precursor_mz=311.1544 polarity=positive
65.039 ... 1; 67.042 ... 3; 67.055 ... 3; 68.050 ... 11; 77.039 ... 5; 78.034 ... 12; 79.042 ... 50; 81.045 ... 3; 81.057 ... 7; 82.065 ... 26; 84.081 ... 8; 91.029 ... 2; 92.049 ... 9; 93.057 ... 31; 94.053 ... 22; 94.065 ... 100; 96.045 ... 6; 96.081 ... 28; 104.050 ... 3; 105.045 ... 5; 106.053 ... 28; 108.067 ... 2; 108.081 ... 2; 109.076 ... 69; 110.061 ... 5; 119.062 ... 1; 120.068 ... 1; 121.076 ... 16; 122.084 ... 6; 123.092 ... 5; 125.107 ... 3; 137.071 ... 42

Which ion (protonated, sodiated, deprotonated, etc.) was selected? [M+H]+
What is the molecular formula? C14H22N4O2S
Identify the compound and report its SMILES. CN(C)c1ccc(S(=O)(=O)N2CCCC3CNCC32)cn1
Instrument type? Bruker timsTOF Pro 2
Collision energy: 60 eV
Collision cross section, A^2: 173.9
